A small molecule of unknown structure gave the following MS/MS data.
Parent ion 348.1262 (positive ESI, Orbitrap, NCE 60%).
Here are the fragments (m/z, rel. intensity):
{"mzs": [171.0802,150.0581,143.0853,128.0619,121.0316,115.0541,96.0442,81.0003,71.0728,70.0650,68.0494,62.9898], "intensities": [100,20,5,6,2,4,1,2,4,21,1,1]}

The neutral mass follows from [M+H]+ as 348.1262 - 1.0073 = 347.1189 Da.
Elemental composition C18H21NO4S (-0.6 ppm, RDBE 9), picked from 37 formulas within 5 ppm.
With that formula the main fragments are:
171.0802 C12H11O+, loss of C6H11NO3S
150.0581 C5H12NO2S+, loss of C13H10O2
143.0853 C11H11+, loss of C7H11NO4S
128.0619 C10H8+, loss of C8H14NO4S
70.0650 C4H8N+, loss of C14H14O4S; pyrrolinium (proline/pyrrolidine immonium)
Output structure CS(=O)(=O)C1CCN(C(=O)Cc2coc3cc4c(cc23)CCC4)C1, formula C18H21NO4S.
